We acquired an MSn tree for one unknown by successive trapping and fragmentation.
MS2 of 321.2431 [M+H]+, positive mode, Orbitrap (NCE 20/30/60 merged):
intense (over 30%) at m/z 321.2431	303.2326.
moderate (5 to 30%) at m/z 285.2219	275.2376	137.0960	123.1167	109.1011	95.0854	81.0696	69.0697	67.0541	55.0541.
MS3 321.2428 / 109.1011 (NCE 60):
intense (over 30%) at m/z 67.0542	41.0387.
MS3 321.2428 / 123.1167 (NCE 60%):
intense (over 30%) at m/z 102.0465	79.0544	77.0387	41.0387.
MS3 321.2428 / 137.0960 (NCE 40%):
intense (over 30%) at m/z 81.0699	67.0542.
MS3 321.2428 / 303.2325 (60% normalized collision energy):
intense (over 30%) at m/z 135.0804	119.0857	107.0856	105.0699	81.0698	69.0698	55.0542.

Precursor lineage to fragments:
C20H33O3+, minus C12H20O3 gives C8H13+
C20H33O3+, minus C11H18O3 gives C9H15+
C20H33O3+, minus C11H20O2 gives C9H13O+
C20H33O3+, minus H2O gives C20H31O2+
FORMULA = C20H32O3
SMILES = CC1=C(CCC(C)CC(=O)O)C2(C)CCCC(C)(C)C2CC1=O
